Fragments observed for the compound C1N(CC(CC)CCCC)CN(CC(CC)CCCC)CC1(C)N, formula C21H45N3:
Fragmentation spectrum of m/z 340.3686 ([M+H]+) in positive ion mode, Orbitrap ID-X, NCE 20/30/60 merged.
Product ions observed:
- 44.0494 = 13
- 57.0697 = 14
- 58.0650 = 91
- 69.0696 = 8
- 71.0853 = 10
- 84.0806 = 8
- 140.1433 = 14
- 156.1747 = 100
- 168.1748 = 15
- 170.1904 = 6
- 199.2170 = 15
- 340.3683 = 31
